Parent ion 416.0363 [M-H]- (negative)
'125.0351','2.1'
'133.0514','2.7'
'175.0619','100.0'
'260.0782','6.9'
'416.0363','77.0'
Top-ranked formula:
C17H16BrN5O3
Q: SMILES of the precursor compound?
Cc1c(C(=O)NCC(O)c2cccc(Br)c2)cnn1-c1ccc(=O)[nH]n1
Instrument:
Orbitrap ID-X
Which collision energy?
20% (normalized)
